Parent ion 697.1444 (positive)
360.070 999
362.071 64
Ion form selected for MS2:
[2M+Na]+
Formula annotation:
C16H16FNO4S
What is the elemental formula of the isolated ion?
C32H32F2N2NaO8S2+
Instrument:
Bruker timsTOF Pro 2
CE:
20 eV
CCS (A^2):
252.2
